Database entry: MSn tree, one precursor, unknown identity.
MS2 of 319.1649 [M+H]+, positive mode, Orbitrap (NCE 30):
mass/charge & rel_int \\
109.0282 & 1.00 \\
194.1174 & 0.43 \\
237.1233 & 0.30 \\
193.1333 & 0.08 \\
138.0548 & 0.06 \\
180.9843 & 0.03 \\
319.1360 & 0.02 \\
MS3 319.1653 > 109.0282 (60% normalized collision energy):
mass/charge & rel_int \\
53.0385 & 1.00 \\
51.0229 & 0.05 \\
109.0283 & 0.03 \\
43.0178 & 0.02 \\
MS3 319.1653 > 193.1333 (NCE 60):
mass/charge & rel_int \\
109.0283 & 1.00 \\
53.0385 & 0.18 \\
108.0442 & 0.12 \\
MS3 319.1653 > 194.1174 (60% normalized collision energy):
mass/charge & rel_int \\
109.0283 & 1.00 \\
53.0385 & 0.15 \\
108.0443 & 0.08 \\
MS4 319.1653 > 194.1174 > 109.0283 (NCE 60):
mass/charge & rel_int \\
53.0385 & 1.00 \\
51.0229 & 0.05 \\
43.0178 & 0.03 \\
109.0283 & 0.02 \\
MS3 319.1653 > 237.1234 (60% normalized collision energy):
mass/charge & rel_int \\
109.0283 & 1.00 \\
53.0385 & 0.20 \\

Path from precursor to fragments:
C17H23N2O4+ -(C11H18N2O2)-> C6H5O2+
C17H23N2O4+ -(C6H6O3)-> C11H17N2O+
C17H23N2O4+ -(C6H7NO2)-> C11H16NO2+ -(C5H11N)-> C6H5O2+
C17H23N2O4+ -(C5H6O)-> C12H17N2O3+
Best-fit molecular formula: C17H22N2O4. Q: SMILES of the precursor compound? C(C)(C)(CNC(=O)c1ccc(C)o1)CNC(=O)c1ccc(C)o1. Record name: N-{2,2-dimethyl-3-[(5-methyl-2-furoyl)amino]propyl}-5-methyl-2-furamide.
